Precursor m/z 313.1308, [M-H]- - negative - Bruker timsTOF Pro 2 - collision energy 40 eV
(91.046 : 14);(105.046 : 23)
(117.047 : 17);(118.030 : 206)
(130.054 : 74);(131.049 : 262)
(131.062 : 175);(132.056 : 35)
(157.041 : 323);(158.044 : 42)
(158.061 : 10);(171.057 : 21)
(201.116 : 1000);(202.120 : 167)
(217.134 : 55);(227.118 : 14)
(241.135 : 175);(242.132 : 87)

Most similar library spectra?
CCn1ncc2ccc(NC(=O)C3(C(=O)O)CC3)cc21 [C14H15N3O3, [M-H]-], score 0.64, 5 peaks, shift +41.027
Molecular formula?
C16H18N4O3
Assigned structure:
CC(CC(=O)Nc1ccc(-n2cc(C(=O)O)nn2)cc1)C1CC1
